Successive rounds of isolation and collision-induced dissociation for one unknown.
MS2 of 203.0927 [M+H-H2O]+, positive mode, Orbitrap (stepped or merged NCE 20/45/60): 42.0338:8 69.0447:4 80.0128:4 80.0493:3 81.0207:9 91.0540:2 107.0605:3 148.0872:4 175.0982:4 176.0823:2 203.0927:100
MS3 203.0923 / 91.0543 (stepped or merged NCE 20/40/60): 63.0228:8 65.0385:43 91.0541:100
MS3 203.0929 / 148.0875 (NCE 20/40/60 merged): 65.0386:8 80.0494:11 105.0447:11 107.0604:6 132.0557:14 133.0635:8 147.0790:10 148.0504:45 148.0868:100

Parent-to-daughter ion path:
C10H11N4O+, minus C2HNO gives C8H10N3+
Question: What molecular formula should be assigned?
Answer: C10H12N4O2
Question: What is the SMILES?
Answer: OC(=O)c1c(C)nn(C)c1-n1cc(C)cn1
